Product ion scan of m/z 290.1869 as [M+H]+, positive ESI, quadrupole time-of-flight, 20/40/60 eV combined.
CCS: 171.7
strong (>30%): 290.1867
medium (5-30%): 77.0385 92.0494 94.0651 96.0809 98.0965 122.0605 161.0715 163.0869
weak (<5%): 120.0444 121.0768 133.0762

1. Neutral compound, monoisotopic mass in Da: 289.1790
2. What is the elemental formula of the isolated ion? C16H24N3O2+
3. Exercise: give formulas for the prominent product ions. 163.0869 C9H11N2O+; 161.0715 C9H9N2O+; 122.0605 C7H8NO+
4. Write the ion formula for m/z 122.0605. C7H8NO+
5. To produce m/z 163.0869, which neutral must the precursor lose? C7H13NO
6. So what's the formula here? C16H23N3O2
7. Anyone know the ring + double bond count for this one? 7
8. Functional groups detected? amide, methoxy, pyrimidine
9. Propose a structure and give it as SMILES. COC1CCCN(C(=O)c2cnc(C)nc2C2CC2)CC1
10. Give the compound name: 1-(4-cyclopropyl-2-methylpyrimidine-5-carbonyl)-4-methoxyazepane
